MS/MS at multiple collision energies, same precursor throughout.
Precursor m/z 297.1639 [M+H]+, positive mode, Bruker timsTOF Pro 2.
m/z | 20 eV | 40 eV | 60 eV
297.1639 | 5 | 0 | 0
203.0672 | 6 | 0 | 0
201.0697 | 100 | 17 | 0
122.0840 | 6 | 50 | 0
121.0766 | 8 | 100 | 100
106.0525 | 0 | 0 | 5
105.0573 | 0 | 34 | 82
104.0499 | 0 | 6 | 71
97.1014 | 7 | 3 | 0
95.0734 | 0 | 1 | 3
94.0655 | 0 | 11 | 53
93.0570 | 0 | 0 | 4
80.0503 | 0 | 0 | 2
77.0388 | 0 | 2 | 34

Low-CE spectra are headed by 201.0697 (C8H13N2O2S+); high-CE spectra are headed by 121.0766 (C7H9N2+).
Fragments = 201.0697 C8H13N2O2S+, 122.0840 C7H10N2+, 121.0766 C7H9N2+, 105.0573 C7H7N+, 104.0499 C7H6N+, 77.0388 C6H5+
Formula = C15H24N2O2S
Smiles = Cc1ccc(NC2CCCCCC2)cc1NS(C)(=O)=O
